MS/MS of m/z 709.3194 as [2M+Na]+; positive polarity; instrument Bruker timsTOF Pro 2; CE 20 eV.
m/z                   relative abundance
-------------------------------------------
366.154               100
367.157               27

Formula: C17H21N5O3
Precursor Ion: C34H42N10NaO6+
